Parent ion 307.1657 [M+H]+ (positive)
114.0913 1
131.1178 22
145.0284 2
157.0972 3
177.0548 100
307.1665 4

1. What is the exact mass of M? 306.1580
2. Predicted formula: C16H22N2O4
3. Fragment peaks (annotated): 177.0548 C10H9O3+, 131.1178 C6H15N2O+
4. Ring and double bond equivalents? 7
5. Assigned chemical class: Cinnamic acids and derivatives / Hydroxycinnamic acids and derivatives
6. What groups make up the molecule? amide; phenol; methoxy; benzene ring
7. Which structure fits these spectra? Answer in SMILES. COc1cc(C=CC(=O)NCCCCNC(C)=O)ccc1O
8. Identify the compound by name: (E)-N-(4-acetamidobutyl)-3-(4-hydroxy-3-methoxyphenyl)prop-2-enamide
9. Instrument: Orbitrap ID-X
10. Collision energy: NCE 20
